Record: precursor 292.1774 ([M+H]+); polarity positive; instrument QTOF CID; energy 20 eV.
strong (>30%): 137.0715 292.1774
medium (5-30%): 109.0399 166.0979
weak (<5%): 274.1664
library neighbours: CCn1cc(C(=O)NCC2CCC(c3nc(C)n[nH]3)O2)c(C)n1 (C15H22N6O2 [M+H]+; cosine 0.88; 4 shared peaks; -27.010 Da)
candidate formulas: C11H22FN5O3 (-1.9 ppm), C14H21N5O2 (+2.1 ppm), C13H26ClN3O2 (-4.2 ppm), C11H25N5O2S (-9.5 ppm); 9 CHNOPSFCl formulas within 10 ppm
formula: C14H21N5O2
smiles: C(C)(C)(C)c1nc(CNC(=O)c2cc(C)nn2CC)no1
